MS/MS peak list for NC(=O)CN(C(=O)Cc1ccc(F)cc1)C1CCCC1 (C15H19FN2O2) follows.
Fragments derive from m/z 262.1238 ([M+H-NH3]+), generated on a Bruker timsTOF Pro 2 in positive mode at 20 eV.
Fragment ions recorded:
m/z (Th)	INTENSITY
98.0974	100
109.0455	19
166.0668	4
194.0622	3
234.1296	6
262.1242	10
